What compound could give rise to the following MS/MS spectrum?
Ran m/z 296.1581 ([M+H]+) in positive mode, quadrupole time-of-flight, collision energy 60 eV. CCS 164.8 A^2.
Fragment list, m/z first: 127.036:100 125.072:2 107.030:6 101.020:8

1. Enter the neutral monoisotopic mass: 295.1496
2. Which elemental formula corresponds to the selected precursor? C15H20F2N3O+
3. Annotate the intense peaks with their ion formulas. 127.036 C7H5F2+; 107.030 C7H4F+
4. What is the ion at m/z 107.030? C7H4F+
5. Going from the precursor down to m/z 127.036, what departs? C8H15N3O
6. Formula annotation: C15H19F2N3O
7. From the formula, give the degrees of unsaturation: 7
8. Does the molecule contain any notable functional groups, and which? tertiary amine, urea, benzene ring, piperidine, aryl fluoride
9. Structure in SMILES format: c1c(F)cc(F)cc1CN1CCC(N2CCNC2=O)CC1
